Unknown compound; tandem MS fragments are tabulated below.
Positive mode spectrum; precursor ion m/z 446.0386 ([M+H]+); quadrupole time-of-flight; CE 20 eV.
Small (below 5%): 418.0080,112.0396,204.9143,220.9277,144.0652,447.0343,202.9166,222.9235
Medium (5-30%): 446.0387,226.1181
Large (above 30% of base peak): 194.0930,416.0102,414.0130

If [M+H]+ is correct, the neutral compound is 446.0386 - 1.0073 = 445.0313 Da.
Elemental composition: C16H20BrN3O5S, +1.4 ppm, RDBE 8.
Assigned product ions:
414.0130 C15H17BrN3O4S+, loss of methanol (CH4O)
226.1181 C10H16N3O3+, loss of C6H5BrO2S
194.0930 C9H12N3O2+, loss of C7H9BrO3S
Substructure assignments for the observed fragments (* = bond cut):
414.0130 *C(=O)NCCCc1nc(C(C)(C)S(=O)(=O)c2ccc(Br)cc2)no1
226.1181 *C(C)(C)c1noc(CCCNC(=O)OC)n1
194.0930 *C(=O)NCCCc1nc(C(*)(C)C)no1
The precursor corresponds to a C16H20BrN3O5S species with structure COC(=O)NCCCc1nc(C(C)(C)S(=O)(=O)c2ccc(Br)cc2)no1.
